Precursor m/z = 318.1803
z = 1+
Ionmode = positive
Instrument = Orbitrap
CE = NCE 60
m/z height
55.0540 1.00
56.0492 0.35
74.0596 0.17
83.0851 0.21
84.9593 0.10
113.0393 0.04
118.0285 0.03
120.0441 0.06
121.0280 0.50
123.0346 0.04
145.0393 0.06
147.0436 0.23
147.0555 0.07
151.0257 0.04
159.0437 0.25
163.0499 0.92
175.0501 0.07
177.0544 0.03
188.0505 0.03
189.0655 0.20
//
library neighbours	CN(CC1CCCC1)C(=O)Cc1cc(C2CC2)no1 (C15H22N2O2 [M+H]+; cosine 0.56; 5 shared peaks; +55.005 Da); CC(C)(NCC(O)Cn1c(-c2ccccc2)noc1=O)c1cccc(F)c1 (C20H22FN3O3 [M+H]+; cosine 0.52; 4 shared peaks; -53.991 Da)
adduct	[M+H]+
formula	C17H23N3O3
groups	alcohol, secondary amine, benzene ring
smiles	OC(CNC1CCCCC1)COc1ccc(-c2nnco2)cc1
